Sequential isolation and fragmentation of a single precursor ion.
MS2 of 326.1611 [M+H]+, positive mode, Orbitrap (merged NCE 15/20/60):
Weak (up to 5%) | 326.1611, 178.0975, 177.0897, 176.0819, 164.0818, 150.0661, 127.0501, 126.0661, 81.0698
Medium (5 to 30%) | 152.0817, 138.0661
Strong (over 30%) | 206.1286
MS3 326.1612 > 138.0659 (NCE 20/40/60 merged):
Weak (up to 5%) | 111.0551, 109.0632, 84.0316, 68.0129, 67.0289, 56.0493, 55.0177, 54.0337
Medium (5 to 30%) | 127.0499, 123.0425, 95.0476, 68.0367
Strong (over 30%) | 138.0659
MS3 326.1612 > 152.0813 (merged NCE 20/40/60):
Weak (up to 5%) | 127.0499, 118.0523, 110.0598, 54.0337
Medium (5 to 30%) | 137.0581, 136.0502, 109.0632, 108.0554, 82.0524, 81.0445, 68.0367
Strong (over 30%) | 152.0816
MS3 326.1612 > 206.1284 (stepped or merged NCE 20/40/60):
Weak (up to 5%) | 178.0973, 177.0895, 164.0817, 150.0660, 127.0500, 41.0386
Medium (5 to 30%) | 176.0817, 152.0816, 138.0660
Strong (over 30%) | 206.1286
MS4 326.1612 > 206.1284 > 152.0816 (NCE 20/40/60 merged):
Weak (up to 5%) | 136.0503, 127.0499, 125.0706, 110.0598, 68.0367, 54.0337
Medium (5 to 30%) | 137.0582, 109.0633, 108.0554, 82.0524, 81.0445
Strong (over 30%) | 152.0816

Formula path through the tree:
C17H20N5O2+ -(C11H12N2O)-> C6H8N3O+
C17H20N5O2+ -(C10H10N2O)-> C7H10N3O+
C17H20N5O2+ -(C6H4N2O)-> C11H16N3O+ -(C4H6)-> C7H10N3O+
{"formula": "C17H19N5O2", "name": "2-{[1-(5-methoxypyrimidin-2-yl)piperidin-4-yl]methoxy}pyridine-4-carbonitrile", "smiles": "COc1cnc(N2CCC(COc3cc(C#N)ccn3)CC2)nc1"}
